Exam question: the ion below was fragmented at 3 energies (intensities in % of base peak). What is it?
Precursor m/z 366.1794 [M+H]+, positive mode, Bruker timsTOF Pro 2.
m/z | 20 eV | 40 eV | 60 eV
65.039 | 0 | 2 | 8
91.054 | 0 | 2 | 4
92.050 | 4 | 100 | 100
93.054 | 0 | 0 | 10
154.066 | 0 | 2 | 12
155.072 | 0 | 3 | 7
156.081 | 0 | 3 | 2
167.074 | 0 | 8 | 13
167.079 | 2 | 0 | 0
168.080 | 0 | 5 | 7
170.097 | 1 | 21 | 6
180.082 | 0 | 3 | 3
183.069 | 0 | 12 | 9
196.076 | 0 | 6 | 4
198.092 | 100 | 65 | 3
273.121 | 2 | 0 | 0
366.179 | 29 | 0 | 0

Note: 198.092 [C13H12NO+] is the top peak at low CE, replaced by 92.050 [C6H6N+] once the energy is high.
1. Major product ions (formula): 198.092 C13H12NO+, 183.069 C12H9NO+, 92.050 C6H6N+
2. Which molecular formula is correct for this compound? C19H22F3N3O
3. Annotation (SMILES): FC(F)(F)CN1CCC(NCc2ccccc2OCc2cccnc2)C1
